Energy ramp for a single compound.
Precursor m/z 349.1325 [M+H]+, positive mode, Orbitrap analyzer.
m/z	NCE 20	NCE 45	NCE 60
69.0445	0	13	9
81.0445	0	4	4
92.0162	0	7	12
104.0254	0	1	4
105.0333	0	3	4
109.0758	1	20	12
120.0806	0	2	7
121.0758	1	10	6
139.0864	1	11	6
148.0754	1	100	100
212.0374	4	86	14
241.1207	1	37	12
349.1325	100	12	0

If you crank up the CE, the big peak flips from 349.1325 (C16H21N4O3S+) to 148.0754 (C9H10NO+).
- Assign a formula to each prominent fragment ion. 212.0374 C9H10NO3S+, 148.0754 C9H10NO+, 121.0758 C7H9N2+, 109.0758 C6H9N2+, 92.0162 C2H6NOS+, 69.0445 C3H5N2+
- Molecular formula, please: C16H20N4O3S
- Structure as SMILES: CN(C)S(=O)(=O)c1ccc(C(=O)N2CC(Cn3ccnc3)C2)cc1
